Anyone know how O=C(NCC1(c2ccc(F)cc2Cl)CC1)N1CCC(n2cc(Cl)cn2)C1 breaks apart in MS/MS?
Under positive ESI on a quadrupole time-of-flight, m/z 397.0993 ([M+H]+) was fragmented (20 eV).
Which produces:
- 155.038|33
- 172.064|409 [C7H11ClN3+]
- 183.038|132 [C10H9ClF+]
- 198.043|999 [C8H9ClN3O+]
- 215.070|146 [C8H12ClN4O+]
- 397.100|603 [C18H20Cl2FN4O+]
CCS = 180.4
